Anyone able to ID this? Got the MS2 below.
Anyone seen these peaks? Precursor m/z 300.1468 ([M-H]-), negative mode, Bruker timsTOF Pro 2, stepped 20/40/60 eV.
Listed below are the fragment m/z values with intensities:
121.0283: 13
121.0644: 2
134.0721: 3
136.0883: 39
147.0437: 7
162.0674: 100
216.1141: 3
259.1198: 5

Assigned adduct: [M-H]-. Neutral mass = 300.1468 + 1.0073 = 301.1541 Da.
Formula: C15H19N5O2, +0.7 ppm, RDBE 9 (one of 23 candidates at 10 ppm).
Annotated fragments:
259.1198 C13H15N4O2-, loss of acetonitrile (C2H3N)
162.0674 C8H8N3O-, loss of C7H10N2O
136.0883 C7H10N3-, loss of C8H8N2O2
134.0721 C7H8N3-, loss of C8H10N2O2
Conclusion: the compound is Cc1noc(C2CC2)c1NC(=O)Nc1cc(C2CC2C)n[nH]1, formula C15H19N5O2.
